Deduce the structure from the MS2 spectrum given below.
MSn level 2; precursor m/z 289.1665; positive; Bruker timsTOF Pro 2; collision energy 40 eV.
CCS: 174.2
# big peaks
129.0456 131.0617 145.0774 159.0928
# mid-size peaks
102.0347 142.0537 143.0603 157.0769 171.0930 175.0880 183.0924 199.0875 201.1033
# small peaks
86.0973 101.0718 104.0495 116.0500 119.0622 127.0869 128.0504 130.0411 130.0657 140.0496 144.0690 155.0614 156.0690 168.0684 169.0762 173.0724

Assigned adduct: [M+H]+. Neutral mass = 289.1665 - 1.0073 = 288.1592 Da.
15 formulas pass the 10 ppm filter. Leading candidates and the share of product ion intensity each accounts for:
C15H20N4O2 +2.1 ppm, 100%
C10H21ClN8 +5.0 ppm, 10%
C10H20F4N4O +6.6 ppm, 5%
C8H17FN10O +7.4 ppm, 61%
C12H24N4O2S -9.6 ppm, 7%
Most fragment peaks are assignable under C15H20N4O2, so it is kept (+2.1 ppm, RDBE 8).
Fragment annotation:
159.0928 C10H11N2+, loss of C5H10N2O2
157.0769 C10H9N2+, loss of C5H12N2O2
145.0774 C9H9N2+, loss of C6H12N2O2
131.0617 C8H7N2+, loss of C7H14N2O2
129.0456 C8H5N2+, loss of C7H16N2O2
The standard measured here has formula C15H20N4O2 and structure CN(CC(N)=O)CC1CN(c2ccc(C#N)cc2)CCO1.
